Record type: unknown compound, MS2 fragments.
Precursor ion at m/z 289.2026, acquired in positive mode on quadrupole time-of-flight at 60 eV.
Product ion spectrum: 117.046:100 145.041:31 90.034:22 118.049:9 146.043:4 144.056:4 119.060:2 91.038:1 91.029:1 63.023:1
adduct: [M+H]+
formula: C16H24N4O
smiles: CC(C)CC(CN(C)C)NC(=O)c1ccc2nccn2c1
